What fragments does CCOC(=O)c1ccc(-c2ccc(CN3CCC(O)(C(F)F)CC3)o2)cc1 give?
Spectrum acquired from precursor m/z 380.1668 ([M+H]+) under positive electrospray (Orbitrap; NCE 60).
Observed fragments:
INTENSE [30-100%] | 201.055 [C12H9O3+]
MODERATE [5-30%] | 128.062 [C10H8+] 129.070 [C10H9+] 229.086 [C14H13O3+]
FAINT [0-5%] | 145.065 [C10H9O+] 155.049 [C11H7O+] 157.065 [C11H9O+] 183.044 [C12H7O2+]
